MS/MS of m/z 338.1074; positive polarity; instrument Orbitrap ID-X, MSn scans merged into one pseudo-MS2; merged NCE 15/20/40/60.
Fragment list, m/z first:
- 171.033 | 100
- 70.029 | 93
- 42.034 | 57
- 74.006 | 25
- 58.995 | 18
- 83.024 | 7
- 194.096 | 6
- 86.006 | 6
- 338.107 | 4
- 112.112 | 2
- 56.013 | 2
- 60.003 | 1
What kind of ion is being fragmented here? [M+H]+
Composition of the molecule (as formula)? C17H15N5OS
Report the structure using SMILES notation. CC(Sc1nnnn1C)C(=O)n1c2ccccc2c2ccccc21
